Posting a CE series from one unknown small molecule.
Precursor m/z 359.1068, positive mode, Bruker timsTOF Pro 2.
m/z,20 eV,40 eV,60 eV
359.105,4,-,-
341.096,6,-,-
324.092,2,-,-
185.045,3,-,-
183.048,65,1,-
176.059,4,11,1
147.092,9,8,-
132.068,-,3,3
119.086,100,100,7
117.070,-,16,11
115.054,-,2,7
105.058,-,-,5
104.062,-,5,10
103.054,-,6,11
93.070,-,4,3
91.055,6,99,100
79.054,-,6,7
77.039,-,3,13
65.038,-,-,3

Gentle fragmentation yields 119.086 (C9H11+) as the main ion, while stronger fragmentation makes 91.055 (C7H7+) the main ion.
PRECURSOR_TYPE:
[M+H]+
Write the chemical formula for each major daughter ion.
183.048 C9H11O2S+; 176.059 C9H8N2O2+; 119.086 C9H11+; 117.070 C9H9+; 103.054 C8H7+; 91.055 C7H7+; 77.039 C6H5+
Assigned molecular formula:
C18H18N2O4S
What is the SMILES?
CC(C)c1cccc(S(=O)(=O)Nc2cccc3c2C(=O)N(C)C3=O)c1
